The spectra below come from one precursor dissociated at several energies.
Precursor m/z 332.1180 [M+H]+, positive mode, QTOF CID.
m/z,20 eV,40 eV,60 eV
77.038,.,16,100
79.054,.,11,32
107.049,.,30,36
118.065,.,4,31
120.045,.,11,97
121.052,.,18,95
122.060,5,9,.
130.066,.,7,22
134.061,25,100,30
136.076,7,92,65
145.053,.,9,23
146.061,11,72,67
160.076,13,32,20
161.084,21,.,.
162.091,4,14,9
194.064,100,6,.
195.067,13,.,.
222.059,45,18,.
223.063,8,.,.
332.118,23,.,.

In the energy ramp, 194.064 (C10H12NOS+) starts as the base peak and 77.038 (C6H5+) ends as it.
Formula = C15H17N5O2S
Name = 1-(2-methoxyphenyl)-3-{[1-(prop-2-en-1-yl)-1H-1,2,3,4-tetrazol-5-yl]sulfanyl}pyrrolidin-2-one
Smiles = C=CCn1nnnc1SC1CCN(c2ccccc2OC)C1=O
